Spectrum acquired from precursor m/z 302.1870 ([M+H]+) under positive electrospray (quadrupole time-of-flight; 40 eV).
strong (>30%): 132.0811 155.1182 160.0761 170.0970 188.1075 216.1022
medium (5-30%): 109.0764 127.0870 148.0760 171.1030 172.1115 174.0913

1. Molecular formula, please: C17H23N3O2
2. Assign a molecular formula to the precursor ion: C17H24N3O2+
3. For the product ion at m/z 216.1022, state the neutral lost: C4H10N2
4. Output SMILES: NC1CCN(C(=O)CCCN2C(=O)CCc3ccccc32)C1
5. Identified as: 1-{4-[(3R)-3-aminopyrrolidin-1-yl]-4-oxobutyl}-1,2,3,4-tetrahydroquinolin-2-one
